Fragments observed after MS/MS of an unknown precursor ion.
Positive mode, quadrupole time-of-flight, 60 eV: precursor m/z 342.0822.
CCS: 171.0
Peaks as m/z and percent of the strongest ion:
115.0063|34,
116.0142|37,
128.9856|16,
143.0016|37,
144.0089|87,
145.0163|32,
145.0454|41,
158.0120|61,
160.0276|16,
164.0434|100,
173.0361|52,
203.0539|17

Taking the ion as [M+H]+, the neutral mass is 342.0822 - 1.0073 = 341.0749 Da.
91 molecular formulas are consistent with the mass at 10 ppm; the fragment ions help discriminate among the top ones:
C10H11F4N5O4 +0.6 ppm, 100%
C10H12ClN9O3 -0.7 ppm, 100%
C15H14ClF2N3O2 +1.9 ppm, 100%
C13H10F3N5O3 +4.0 ppm, 100%
Coverage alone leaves C15H14ClF2N3O2 and C10H11F4N5O4 tied. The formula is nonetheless C15H14ClF2N3O2 (+1.9 ppm, RDBE 9).
Fragment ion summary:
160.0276 C5H7ClN3O+, loss of C10H8F2O
158.0120 C5H5ClN3O+, loss of C10H10F2O
145.0163 C5H6ClN2O+, loss of C10H9F2NO
115.0063 C4H4ClN2+, loss of C11H11F2NO2
Cleaved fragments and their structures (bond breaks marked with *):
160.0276 *N(*)c1nc(OC)ncc1Cl
158.0120 *N(*)c1nc(OC)ncc1Cl
145.0163 *c1nc(OC)ncc1Cl
115.0063 *c1ncc(Cl)c(*)n1
ID: COc1ncc(Cl)c(N2CC(O)CC2c2ccc(F)c(F)c2)n1  FORMULA: C15H14ClF2N3O2
